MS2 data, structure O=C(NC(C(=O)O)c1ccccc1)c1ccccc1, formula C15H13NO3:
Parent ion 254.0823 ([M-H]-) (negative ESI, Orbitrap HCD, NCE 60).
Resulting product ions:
ABUNDANT [above 30% of base peak] at m/z 41.998, 102.034, 132.045, 210.091.
